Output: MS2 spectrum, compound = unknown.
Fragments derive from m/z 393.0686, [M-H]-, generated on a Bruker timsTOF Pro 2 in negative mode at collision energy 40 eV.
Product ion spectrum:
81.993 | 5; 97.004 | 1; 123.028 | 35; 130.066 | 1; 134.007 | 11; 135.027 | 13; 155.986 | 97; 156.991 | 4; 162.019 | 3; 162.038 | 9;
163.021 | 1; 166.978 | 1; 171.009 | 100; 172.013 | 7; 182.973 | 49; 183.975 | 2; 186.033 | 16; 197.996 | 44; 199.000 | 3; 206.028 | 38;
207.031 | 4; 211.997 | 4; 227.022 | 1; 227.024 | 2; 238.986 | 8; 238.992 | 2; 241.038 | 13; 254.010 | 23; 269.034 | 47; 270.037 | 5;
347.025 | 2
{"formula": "C18H19ClN2O4S", "smiles": "COc1cc(NC(=O)CNC(=O)c2cc3c(s2)CCC3)c(OC)cc1Cl"}
